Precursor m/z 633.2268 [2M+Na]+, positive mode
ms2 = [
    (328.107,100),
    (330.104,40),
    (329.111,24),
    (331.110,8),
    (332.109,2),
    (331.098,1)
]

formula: C17H20ClNO2
fragments: 328.107 C17H20ClNNaO2+
instrument: Bruker timsTOF Pro 2
collision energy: stepped 20/40/60 eV
ccs: 245.3
